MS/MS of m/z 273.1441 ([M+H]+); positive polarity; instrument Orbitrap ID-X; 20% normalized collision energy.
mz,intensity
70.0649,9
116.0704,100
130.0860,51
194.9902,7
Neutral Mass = 272.1372
Candidate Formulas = C15H25ClS (+1.0 ppm), C12H20N2O5 (-1.5 ppm), C8H16F4N6 (-1.6 ppm), C18H18F2 (-3.1 ppm), C13H24N2S2 (-4.7 ppm); 9 CHNOPSFCl formulas within 5 ppm
Formula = C12H20N2O5
Diagnostic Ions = 70.0649 = pyrrolinium (proline/pyrrolidine immonium)
Smiles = COC(=O)NC(C(=O)N1CCCC1C(=O)O)C(C)C
